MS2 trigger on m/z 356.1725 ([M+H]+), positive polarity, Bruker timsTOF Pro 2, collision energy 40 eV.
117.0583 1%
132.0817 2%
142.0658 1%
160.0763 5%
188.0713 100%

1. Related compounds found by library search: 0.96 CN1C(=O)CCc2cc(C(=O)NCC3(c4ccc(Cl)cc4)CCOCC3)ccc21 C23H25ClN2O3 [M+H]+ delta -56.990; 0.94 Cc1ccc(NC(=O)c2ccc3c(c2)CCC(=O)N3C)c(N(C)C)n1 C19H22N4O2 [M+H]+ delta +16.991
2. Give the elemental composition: C18H21N5O3
3. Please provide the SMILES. CN1C(=O)CCc2cc(C(=O)N3CCCCC3c3nc(=O)[nH][nH]3)ccc21
4. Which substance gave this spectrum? 1-methyl-6-[2-(5-oxo-2,5-dihydro-1H-1,2,4-triazol-3-yl)piperidine-1-carbonyl]-1,2,3,4-tetrahydroquinolin-2-one
